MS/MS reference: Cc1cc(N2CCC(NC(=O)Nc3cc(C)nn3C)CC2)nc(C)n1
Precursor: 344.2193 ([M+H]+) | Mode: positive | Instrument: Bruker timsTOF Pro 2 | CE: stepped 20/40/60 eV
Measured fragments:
109.077:37 112.088:30 136.087:352 138.067:672 162.103:23 190.134:306 207.161:593 233.140:999 344.220:236
